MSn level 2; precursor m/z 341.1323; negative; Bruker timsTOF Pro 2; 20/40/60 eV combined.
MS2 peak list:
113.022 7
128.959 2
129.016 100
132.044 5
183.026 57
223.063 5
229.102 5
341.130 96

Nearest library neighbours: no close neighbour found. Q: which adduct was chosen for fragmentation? [M-H]-. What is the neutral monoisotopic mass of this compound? 342.1391. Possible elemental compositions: C11H18N8O5 (-1.3 ppm), C16H20F2N2O4 (+1.4 ppm), C16H24Cl2N4 (+5.2 ppm), C14H22N4O4S (+9.9 ppm); 65 CHNOPSFCl formulas within 10 ppm. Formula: C16H20F2N2O4. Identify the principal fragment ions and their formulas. 183.026 C9H5F2O2-, 129.016 C6H3F2O-, 113.022 C6H3F2-. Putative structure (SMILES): C1CN(C(=O)C(C)Oc2cccc(F)c2F)CCN1CCC(=O)O.
